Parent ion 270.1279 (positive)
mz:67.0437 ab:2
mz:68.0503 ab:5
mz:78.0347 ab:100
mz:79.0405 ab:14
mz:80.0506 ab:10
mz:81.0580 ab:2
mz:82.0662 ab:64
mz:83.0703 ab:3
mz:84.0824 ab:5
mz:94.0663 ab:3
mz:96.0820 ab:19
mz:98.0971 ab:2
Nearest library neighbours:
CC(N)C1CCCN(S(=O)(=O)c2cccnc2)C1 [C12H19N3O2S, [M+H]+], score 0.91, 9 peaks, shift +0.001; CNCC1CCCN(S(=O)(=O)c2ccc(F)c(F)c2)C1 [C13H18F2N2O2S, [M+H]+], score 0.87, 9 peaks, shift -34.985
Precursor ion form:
[M+H]+
Molecule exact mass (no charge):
269.1198
Possible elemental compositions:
C12H19N3O2S (+3.1 ppm), C10H21FNO4P (+5.2 ppm), C14H20ClNO2 (+8.8 ppm), C13H20NO3P (+9.5 ppm); 19 CHNOPSFCl formulas within 10 ppm
State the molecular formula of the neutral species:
C12H19N3O2S
Peaks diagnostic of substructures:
84.0824 = tetrahydropyridinium (piperidine type)
Deduced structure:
n1cccc(S(=O)(=O)N2CCCC(CNC)C2)c1
MS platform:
Bruker timsTOF Pro 2
Collision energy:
60 eV
